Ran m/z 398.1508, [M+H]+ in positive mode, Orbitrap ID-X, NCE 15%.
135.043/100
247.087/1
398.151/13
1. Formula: C21H20FN3O4
2. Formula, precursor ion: C21H21FN3O4+
3. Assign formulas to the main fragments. 135.043 C8H7O2+
4. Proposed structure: CCCOc1cn(-c2ccc(F)cc2)nc1C(=O)NCc1ccc2c(c1)OCO2
